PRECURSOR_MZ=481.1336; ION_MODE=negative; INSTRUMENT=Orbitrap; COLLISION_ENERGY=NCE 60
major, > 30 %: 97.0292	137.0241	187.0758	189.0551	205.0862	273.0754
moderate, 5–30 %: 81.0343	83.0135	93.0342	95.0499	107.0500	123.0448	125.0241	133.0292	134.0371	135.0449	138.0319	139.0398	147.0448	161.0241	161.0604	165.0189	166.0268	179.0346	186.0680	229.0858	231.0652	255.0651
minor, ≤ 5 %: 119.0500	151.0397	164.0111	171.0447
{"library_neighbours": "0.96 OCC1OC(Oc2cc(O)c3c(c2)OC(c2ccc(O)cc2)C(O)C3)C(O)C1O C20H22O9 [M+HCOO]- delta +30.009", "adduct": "[M+HCOO]-", "candidate_formulas": "C12H23F3N6O6S (+0.5 ppm), C16H28Cl2F2N2O5 (+2.4 ppm), C21H24O10 (-3.6 ppm); 129 CHNOPSFCl formulas within 5 ppm", "formula": "C21H24O10", "fragments": "273.0754 C15H13O5-, 189.0551 C11H9O3-, 187.0758 C12H11O2-, 137.0241 C7H5O3-, 97.0292 C5H5O2-", "rdbe": "10", "np_class": "Shikimates and Phenylpropanoids; Flavonoids", "groups": "phenol, alcohol, glycoside, benzene ring", "smiles": "OCC1OC(Oc2cc(O)c3c(c2)OC(c2ccc(O)cc2)C(O)C3)C(O)C(O)C1O", "reported_from": "Wisteria floribunda"}
